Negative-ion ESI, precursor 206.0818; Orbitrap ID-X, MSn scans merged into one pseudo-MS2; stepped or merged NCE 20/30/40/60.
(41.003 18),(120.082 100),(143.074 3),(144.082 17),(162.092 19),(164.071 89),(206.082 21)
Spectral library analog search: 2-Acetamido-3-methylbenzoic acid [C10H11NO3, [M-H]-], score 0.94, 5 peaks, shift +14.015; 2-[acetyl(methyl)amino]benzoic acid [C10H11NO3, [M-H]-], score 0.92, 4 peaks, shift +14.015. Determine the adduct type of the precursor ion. [M-H]-. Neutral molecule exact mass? 207.0895. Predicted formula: C11H13NO3. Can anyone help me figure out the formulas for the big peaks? 164.071 C9H10NO2-; 162.092 C10H12NO-; 144.082 C10H10N-; 120.082 C8H10N-; 41.003 C2HO-. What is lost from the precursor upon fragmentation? C2H2O (ketene) to 164.071; CO2 (carbon dioxide) to 162.092. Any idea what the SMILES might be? CC(=O)Nc1c(C)cc(C)cc1C(=O)O.
